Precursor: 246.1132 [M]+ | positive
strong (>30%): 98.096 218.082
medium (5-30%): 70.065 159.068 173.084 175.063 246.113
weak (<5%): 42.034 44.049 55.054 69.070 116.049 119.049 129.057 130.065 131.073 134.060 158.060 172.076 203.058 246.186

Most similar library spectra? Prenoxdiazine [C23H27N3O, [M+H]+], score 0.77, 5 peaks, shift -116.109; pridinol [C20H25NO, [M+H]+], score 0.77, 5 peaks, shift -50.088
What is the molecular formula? C14H16NO3+
Name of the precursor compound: 1-(2-ethoxy-2-oxoethyl)-6-methoxyquinolinium
In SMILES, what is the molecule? CCOC(=O)C[n+]1cccc2cc(OC)ccc21
Which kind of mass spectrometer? Orbitrap ID-X, MSn scans merged into one pseudo-MS2
Which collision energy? NCE 20/30/40/45/60 merged
